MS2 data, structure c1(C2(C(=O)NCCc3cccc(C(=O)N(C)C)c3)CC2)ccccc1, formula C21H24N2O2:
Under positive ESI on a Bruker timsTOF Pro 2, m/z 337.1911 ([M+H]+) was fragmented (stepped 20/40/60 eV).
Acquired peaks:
<peaks>
77.0386   0.11 = C6H5+
91.0543   0.17 = C7H7+
103.0544   0.37 = C8H7+
115.0545   0.35 = C9H7+
117.0702   0.90 = C9H9+
131.0496   0.48 = C9H7O+
145.0653   0.12 = C10H9O+
174.0554   0.12 = C10H8NO2+
176.1075   0.12 = C11H14NO+
292.1336   1.00 = C19H18NO2+
319.1808   0.09 = C21H23N2O+
337.1915   0.69 = C21H25N2O2+
</peaks>
CCS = 178.8
